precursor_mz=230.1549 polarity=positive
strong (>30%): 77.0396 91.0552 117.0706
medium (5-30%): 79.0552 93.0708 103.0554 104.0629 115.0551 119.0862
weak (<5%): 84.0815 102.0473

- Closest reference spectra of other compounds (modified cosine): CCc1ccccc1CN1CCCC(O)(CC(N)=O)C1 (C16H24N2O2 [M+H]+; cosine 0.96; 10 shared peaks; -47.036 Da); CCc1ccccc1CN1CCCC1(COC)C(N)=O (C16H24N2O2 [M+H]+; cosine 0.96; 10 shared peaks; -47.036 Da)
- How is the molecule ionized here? [M+H-H2O]+
- Neutral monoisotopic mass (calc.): 247.1572
- Identify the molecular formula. C15H21NO2
- Fragmentation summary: 119.0862 C9H11+; 117.0706 C9H9+; 115.0551 C9H7+; 104.0629 C8H8+; 103.0554 C8H7+; 93.0708 C7H9+; 91.0552 C7H7+; 77.0396 C6H5+
- Going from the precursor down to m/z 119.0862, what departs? C6H9NO
- What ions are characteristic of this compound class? 91.0552 = benzyl/tropylium; 77.0396 = phenyl
- Name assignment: N-(2-cyclopropyl-2-hydroxyethyl)-2-(2-ethylphenyl)acetamide
- SMILES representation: CCc1ccccc1CC(=O)NCC(O)C1CC1
- Instrument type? Bruker timsTOF Pro 2
- Energy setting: 60 eV
- CCS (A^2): 155.5
